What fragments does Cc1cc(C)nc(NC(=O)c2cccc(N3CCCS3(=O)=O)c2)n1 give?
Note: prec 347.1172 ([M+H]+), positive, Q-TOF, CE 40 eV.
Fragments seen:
30-100% at m/z 224.038.
5-30% at m/z 104.050, 107.061, 125.072, 132.045, 132.081, 196.044, 237.114, 255.124, 347.118.
0-5% at m/z 105.071, 117.058, 120.046, 146.061, 147.069, 329.106.
